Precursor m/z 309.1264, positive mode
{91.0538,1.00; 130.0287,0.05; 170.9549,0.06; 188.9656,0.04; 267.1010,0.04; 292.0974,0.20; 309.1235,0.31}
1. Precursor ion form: [M+H]+
2. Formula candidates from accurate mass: C13H22F2N2S2 (-0.4 ppm), C15H20N2O3S (-1.1 ppm), C16H13FN6 (+1.8 ppm), C9H21N6O2PS (+2.2 ppm), C15H18ClFN4 (-4.2 ppm); 21 CHNOPSFCl formulas within 5 ppm
3. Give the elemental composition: C15H20N2O3S
4. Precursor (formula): C15H21N2O3S+
5. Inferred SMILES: O=C(c1cccnc1)N1CC(S(=O)(=O)C2CCCCC2)C1
6. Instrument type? Orbitrap ID-X
7. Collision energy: 30% (normalized)
